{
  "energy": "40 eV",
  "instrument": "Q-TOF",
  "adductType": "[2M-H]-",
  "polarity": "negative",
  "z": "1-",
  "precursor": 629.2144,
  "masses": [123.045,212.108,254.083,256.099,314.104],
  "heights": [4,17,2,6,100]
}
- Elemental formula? C17H17NO5
- Assigned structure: COc1cccc(OCC(=O)NCc2cccc(C(=O)O)c2)c1
